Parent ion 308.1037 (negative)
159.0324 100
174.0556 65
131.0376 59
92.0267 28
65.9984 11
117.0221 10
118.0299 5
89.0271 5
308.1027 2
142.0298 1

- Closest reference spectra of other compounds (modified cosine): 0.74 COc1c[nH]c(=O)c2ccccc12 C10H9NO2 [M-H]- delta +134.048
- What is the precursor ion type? [M-H]-
- Determine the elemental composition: C17H15N3O3
- Top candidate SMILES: COc1ccc(-c2cc(CNC(=O)c3ccncc3)no2)cc1
- MS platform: Orbitrap ID-X, MSn scans merged into one pseudo-MS2
- Energy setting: NCE 15/20/40/60 merged
